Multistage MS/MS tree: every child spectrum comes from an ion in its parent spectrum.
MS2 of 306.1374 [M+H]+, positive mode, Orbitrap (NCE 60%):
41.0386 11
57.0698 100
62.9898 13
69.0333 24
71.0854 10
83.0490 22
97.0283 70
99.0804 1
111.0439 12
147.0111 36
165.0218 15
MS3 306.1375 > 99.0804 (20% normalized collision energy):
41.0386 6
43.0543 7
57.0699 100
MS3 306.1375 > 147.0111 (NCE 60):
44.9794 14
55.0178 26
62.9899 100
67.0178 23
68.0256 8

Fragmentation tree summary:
C13H24NO5S+ -(C7H13NO4S)-> C6H11O+
C13H24NO5S+ -(C8H17NO2)-> C5H7O3S+
formula	C13H23NO5S
smiles	COC(=O)C1(CNC(=O)CC(C)(C)C)CC1S(C)(=O)=O
